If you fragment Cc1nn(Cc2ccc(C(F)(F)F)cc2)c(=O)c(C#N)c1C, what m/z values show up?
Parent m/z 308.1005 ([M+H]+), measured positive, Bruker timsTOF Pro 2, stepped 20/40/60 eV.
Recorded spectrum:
```text
159.042:100
109.045:32
308.101:19
119.030:5
139.036:3
```
